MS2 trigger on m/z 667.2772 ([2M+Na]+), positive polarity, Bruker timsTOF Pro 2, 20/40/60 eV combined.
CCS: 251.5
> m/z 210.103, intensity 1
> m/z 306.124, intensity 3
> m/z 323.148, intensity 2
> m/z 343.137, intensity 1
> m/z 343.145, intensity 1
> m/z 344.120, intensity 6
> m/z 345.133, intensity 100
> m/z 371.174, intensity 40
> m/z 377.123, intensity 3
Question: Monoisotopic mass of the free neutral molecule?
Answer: 322.1430
Question: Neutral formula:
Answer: C18H18N4O2
Question: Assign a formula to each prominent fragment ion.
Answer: 345.133 C18H18N4NaO2+
Question: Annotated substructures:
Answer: amide; benzene ring; pyrazole
Question: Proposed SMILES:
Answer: NC(=O)CCCC(=O)Nc1ccc(-n2ncc3ccccc32)cc1
Question: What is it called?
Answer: N'-[4-(1H-indazol-1-yl)phenyl]pentanediamide
